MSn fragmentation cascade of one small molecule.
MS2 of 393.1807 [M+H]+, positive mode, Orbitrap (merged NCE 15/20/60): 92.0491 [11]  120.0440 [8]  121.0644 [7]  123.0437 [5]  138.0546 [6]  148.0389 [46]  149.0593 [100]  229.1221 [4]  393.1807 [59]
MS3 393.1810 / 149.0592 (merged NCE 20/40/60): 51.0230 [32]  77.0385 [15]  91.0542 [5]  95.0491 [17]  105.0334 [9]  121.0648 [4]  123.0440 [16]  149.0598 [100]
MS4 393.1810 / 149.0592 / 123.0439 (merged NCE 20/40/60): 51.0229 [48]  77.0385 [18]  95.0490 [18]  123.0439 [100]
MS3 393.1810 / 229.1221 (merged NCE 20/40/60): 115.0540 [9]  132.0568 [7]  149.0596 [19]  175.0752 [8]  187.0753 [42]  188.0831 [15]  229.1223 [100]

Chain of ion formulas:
C23H25N2O4+, minus C14H16N2O2 gives C9H9O2+, minus C2H2 gives C7H7O2+
C23H25N2O4+, minus C8H8N2O2 gives C15H17O2+
formula: C23H24N2O4
smiles: NC(=O)c1cccc(C(=O)N2Cc3cc4c(cc3C3(CCCC3)C2)OCCO4)c1
name: 3-({3,6,7,8-tetrahydro-2H-spiro[[1,4]dioxino[2,3-g]isoquinoline-9,1'-cyclopentan]-7-yl}carbonyl)benzamide
